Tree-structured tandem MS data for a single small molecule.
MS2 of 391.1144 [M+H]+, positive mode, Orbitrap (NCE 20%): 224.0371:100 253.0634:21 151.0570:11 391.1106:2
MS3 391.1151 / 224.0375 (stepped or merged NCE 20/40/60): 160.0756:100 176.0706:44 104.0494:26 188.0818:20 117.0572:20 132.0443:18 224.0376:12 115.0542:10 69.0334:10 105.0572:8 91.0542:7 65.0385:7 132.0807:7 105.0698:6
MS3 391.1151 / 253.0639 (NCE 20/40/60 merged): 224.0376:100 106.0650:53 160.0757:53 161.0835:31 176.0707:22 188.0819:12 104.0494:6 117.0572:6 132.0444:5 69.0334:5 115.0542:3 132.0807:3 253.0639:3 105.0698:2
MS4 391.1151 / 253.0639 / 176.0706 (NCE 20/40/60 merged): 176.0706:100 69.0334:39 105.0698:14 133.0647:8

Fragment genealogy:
C19H23N2O3S2+, minus C9H13NS gives C10H10NO3S+
C19H23N2O3S2+, minus C8H10S gives C11H13N2O3S+
{"formula": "C19H22N2O3S2", "smiles": "O=C1CCCN1c1ccc(S(=O)(=O)NCc2csc3c2CCCC3)cc1", "name": "4-(2-oxopyrrolidin-1-yl)-N-(4,5,6,7-tetrahydro-1-benzothiophen-3-ylmethyl)benzenesulfonamide"}
